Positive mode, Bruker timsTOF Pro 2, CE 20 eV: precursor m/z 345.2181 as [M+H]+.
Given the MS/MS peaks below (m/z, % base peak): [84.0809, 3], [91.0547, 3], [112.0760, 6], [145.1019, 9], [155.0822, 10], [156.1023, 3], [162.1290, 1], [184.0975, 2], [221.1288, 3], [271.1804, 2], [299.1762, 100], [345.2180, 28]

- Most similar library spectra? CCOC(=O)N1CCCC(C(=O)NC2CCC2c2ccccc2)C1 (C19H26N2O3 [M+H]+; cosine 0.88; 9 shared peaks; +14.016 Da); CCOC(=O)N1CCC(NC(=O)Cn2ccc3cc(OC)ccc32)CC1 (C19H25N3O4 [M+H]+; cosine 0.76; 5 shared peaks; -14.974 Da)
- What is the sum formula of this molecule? C20H28N2O3
- Which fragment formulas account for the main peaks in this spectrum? 299.1762 C18H23N2O2+, 155.0822 C7H11N2O2+, 145.1019 C11H13+
- List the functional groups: amide, carbamate, benzene ring, piperidine
- Structure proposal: CCOC(=O)N1CCCC(C(=O)NCC2(c3ccccc3)CCC2)C1
